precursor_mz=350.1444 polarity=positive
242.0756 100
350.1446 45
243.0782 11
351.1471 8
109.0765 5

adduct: [M+H]+
neutral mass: 349.1361
candidate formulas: C19H19N5S (+2.9 ppm), C15H27NO4S2 (-2.9 ppm), C18H18F3N3O (-8.8 ppm), C19H16FN5O (+9.3 ppm), C14H24ClN3O5 (-9.5 ppm); 63 CHNOPSFCl formulas within 10 ppm
formula: C19H19N5S
smiles: Cc1nc(NC(C)c2ccnn2C)c2cc(-c3ccccc3)sc2n1
instrument: Bruker timsTOF Pro 2
collision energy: 20 eV
ccs: 191.3
